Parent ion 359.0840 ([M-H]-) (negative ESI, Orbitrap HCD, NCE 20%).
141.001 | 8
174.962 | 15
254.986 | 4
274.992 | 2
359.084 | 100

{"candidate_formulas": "C15H21ClN2O4S (+0.6 ppm), C10H18F2N4O6S (-0.7 ppm), C14H21N2O5PS (+1.1 ppm), C18H17ClF4O (+2.4 ppm), C10H22Cl2N6O2S (+3.0 ppm); 62 CHNOPSFCl formulas within 5 ppm", "formula": "C15H21ClN2O4S", "fragments": "174.962 C6H4ClO2S-, 141.001 C6H5O2S-", "groups": "amide, alcohol, sulfonamide, benzene ring, aryl chloride", "smiles": "CC(NS(=O)(=O)c1ccc(Cl)cc1)C(=O)NCC1(O)CCCC1"}
